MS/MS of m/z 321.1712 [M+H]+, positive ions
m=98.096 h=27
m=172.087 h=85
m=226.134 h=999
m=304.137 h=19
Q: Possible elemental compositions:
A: C11H22ClFN8 (-0.2 ppm), C19H20N4O (+0.7 ppm), C9H18F2N10O (+1.9 ppm), C16H21FN4O2 (-2.9 ppm), C18H24O5 (+4.8 ppm); 14 CHNOPSFCl formulas within 5 ppm
Q: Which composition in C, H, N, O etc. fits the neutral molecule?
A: C19H20N4O
Q: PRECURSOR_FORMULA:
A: C19H21N4O+
Q: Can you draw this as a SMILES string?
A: c1ccc2c(N3CCCC(COc4ccncc4)C3)ncnc2c1
Q: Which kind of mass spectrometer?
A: Orbitrap ID-X
Q: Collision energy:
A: 30% (normalized)
